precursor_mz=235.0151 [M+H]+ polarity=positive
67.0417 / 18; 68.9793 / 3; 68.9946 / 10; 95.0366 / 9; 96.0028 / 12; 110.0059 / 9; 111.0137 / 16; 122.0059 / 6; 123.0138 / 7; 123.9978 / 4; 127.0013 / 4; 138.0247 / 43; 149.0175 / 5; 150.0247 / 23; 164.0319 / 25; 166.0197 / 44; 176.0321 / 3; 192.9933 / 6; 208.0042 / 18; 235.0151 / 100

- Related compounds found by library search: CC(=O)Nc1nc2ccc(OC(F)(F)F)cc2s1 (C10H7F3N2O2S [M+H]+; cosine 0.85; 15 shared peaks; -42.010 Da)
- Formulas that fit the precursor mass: C10H9ClF2S (-1.4 ppm), C8H5F3N2OS (+1.5 ppm), C7H4F2N2O5 (-4.3 ppm); 13 CHNOPSFCl formulas within 5 ppm
- Assigned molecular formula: C8H5F3N2OS
- Precursor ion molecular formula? C8H6F3N2OS+
- Exercise: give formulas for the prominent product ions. 166.0197 C7H6N2OS+; 150.0247 C7H6N2S+; 138.0247 C6H6N2S+; 123.0138 C6H5NS+; 68.9946 CF3+
- Molecule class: Benzothiazoles
- Name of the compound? riluzole
- Can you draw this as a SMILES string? c1(N)nc2ccc(OC(F)(F)F)cc2s1
- Which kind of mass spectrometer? Orbitrap ID-X, MSn scans merged into one pseudo-MS2
- CE: merged NCE 20/40/60
